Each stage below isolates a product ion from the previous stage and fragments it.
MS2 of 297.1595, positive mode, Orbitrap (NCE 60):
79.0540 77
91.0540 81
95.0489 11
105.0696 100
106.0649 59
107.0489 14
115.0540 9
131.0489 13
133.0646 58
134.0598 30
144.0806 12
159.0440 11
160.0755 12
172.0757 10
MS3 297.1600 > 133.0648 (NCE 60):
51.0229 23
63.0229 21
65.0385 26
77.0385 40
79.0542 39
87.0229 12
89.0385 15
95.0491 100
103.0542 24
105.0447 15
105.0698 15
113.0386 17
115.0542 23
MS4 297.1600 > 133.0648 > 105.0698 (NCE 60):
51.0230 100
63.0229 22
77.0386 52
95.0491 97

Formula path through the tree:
C18H21N2O2+ -(C9H12N2O)-> C9H9O+ -(CO)-> C8H9+
- Precursor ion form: [M+H]+
- Deduce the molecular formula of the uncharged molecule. C18H20N2O2
- Proposed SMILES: CNCc1cccc(NC(=O)C2COc3ccccc3C2)c1
